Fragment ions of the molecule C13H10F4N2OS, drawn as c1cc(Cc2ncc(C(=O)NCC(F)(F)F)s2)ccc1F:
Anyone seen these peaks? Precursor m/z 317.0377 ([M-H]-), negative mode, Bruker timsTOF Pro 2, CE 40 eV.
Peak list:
76.000 (30) 103.995 (100) 124.002 (5) 134.042 (8) 192.028 (31)
Collision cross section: 170.6
